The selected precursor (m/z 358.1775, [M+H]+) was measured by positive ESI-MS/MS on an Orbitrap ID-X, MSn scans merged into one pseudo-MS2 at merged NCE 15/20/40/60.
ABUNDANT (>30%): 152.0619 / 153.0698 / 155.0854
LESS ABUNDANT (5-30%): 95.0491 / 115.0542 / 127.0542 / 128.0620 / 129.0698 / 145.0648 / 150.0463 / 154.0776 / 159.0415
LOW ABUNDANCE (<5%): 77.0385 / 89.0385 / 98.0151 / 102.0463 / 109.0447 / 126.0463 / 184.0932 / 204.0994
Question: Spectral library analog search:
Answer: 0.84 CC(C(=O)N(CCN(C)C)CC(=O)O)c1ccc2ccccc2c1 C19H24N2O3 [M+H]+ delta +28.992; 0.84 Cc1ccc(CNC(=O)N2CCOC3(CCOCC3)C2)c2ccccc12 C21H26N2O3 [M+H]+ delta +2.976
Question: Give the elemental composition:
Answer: C22H22F3N
Question: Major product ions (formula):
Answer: 155.0854 C12H11+; 153.0698 C12H9+; 152.0619 C12H8+
Question: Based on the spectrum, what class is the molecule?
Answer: Benzenoids > Naphthalenes
Question: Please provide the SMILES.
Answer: CC(NCCCc1cccc(C(F)(F)F)c1)c1cccc2ccccc12
Question: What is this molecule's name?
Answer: Cinacalcet
